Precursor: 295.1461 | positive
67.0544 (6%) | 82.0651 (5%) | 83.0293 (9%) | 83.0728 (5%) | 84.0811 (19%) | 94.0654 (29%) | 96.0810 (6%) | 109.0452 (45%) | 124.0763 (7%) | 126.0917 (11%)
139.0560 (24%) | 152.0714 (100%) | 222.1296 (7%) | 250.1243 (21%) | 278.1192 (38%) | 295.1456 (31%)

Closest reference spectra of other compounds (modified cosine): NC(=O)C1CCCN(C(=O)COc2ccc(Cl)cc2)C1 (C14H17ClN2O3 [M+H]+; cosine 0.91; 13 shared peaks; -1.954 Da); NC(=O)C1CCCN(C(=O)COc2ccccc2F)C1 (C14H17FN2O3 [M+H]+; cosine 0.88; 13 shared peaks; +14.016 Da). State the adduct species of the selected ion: [M+H]+. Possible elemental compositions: C8H19FN8OS (+0.6 ppm), C10H23ClN6S (-1.8 ppm), C15H19FN2O3 (+2.9 ppm), C12H24Cl2N4 (+3.5 ppm); 26 CHNOPSFCl formulas within 10 ppm. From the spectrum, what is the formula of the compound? C15H19FN2O3. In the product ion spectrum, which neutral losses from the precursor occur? H3N (ammonia) to 278.1192. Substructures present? amide; benzene ring; piperidine; aryl fluoride. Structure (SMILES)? Cc1ccc(F)cc1OCC(=O)N1CCCC(C(N)=O)C1. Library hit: 1-[2-(5-fluoro-2-methylphenoxy)acetyl]piperidine-3-carboxamide. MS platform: Bruker timsTOF Pro 2. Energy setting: stepped 20/40/60 eV. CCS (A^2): 167.3.
